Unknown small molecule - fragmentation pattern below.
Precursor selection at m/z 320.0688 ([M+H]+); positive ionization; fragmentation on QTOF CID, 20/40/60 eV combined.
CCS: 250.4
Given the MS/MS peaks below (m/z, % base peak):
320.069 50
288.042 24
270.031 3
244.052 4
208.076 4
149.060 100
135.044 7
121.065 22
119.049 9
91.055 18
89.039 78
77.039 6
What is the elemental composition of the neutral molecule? C16H14ClNO4
Annotation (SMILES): COCc1cccc(C(=O)Nc2ccc(C(=O)O)c(Cl)c2)c1
